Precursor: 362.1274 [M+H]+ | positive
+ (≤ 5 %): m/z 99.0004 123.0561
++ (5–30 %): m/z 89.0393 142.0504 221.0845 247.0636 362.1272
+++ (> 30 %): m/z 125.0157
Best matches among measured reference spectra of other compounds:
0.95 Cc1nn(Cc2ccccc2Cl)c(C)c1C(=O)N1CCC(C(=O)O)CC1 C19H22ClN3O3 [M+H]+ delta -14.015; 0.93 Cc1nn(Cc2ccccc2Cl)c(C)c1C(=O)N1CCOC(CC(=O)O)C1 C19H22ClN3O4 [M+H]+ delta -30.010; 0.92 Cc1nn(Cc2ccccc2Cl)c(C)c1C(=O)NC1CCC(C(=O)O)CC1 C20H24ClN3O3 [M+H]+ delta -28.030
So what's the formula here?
C18H20ClN3O3
Annotated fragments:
247.0636 C13H12ClN2O+, 221.0845 C12H14ClN2+, 142.0504 C6H8NO3+, 125.0157 C7H6Cl+, 89.0393 C7H5+
How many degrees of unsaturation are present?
10
Propose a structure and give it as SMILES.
Cc1nn(Cc2ccc(Cl)cc2)c(C)c1C(=O)N1CCC(C(=O)O)C1
Which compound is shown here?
1-{1-[(4-chlorophenyl)methyl]-3,5-dimethyl-1H-pyrazole-4-carbonyl}pyrrolidine-3-carboxylic acid
Which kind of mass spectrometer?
Bruker timsTOF Pro 2
Collision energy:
20/40/60 eV combined
Collision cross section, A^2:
188.7
